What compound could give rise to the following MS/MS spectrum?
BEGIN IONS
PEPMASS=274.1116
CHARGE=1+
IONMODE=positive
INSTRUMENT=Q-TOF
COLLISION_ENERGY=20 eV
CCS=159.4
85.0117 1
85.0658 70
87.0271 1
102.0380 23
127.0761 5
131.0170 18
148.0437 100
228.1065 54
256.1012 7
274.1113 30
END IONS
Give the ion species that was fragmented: [M+H]+. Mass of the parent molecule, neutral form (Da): 273.1035. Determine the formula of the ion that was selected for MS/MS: C12H20NO4S+. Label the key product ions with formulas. 256.1012 C12H18NO3S+, 228.1065 C11H18NO2S+, 148.0437 C5H10NO2S+, 131.0170 C5H7O2S+, 127.0761 C7H11O2+, 102.0380 C4H8NS+, 85.0658 C5H9O+. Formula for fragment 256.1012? C12H18NO3S+. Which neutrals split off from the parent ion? H2O (water) to 256.1012, CH2O2 (formic acid (or H2O + CO)) to 228.1065. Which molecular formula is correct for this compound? C12H19NO4S. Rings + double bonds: 4. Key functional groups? carboxylic acid, amide, thioether. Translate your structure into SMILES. C(C(=O)NC1(C(=O)O)CCSC1)C1CCCCO1.
